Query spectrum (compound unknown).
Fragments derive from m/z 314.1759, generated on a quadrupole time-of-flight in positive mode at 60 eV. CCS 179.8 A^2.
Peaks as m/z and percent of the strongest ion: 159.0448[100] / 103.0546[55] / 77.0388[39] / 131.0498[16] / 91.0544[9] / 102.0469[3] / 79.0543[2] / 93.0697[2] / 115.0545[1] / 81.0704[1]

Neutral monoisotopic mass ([M+H]+): 314.1759 - 1.0073 = 313.1686 Da
We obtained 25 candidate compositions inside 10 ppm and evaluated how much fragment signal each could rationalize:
C12H23N7OS +0.5 ppm, 55%
C19H23NO3 +2.7 ppm, 99%
C13H24N5O2P +5.9 ppm, 55%
C12H20FN7O2 +7.6 ppm, 55%
Most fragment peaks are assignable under C19H23NO3, so it is kept (+2.7 ppm, RDBE 9).
Assign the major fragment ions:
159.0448 C10H7O2+, loss of C9H17NO
131.0498 C9H7O+, loss of C10H17NO2
103.0546 C8H7+, loss of C11H17NO3
91.0544 C7H7+, loss of C12H17NO3
77.0388 C6H5+, loss of C13H19NO3; phenyl
Identification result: 2-ethoxy-6-(2-methyl-1-benzofuran-3-carbonyl)-6-azaspiro[3.4]octane (C19H23NO3) with SMILES CCOC1CC2(CCN(C(=O)c3c(C)oc4ccccc34)C2)C1.
